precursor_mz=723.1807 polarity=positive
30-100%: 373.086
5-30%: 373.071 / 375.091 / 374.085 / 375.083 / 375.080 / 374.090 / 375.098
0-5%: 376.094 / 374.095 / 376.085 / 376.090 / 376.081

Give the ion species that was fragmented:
[2M+Na]+
Neutral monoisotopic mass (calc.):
350.0968
What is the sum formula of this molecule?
C16H19ClN4OS
Exercise: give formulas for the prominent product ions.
373.086 C16H19ClN4NaOS+
Rings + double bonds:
9
Instrument:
Bruker timsTOF Pro 2
Energy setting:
40 eV
Collision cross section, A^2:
262.7
